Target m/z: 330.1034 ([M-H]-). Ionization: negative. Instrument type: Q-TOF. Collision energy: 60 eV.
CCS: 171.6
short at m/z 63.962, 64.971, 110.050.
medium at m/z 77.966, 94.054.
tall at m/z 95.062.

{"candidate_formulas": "C15H17N5O2S (+1.1 ppm), C10H20F3N5S2 (-1.6 ppm), C13H22N3O3PS (-3.8 ppm); 58 CHNOPSFCl formulas within 10 ppm", "formula": "C15H17N5O2S", "precursor_ion": "C15H16N5O2S-", "fragments": "95.062 C5H7N2-, 94.054 C5H6N2-, 77.966 NO2S-", "smiles": "Cc1n[nH]c(C)c1S(=O)(=O)NCc1cnn(-c2ccccc2)c1"}
